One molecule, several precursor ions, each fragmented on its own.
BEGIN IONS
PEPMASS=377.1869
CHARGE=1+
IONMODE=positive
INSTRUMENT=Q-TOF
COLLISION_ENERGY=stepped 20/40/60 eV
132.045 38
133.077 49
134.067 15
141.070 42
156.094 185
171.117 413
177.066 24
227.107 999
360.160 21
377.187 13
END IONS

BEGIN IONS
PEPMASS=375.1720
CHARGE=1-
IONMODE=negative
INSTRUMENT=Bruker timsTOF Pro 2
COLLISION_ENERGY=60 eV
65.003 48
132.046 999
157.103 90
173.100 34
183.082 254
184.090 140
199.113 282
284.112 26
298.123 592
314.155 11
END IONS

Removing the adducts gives 376.1796 from 377.1869 as [M+H]+, 376.1793 from 375.1720 as [M-H]-.
FORMULA: C23H24N2O3
FRAGMENTS: from the [M+H]+ precursor, 227.107 C15H15O2+, 171.117 C13H15+, 156.094 C12H12+, 133.077 C8H9N2+, 132.045 C8H6NO+
SMILES: CC(C)(C)c1ccc(-c2ccc(C(=O)Nc3ccccc3CC(N)=O)o2)cc1
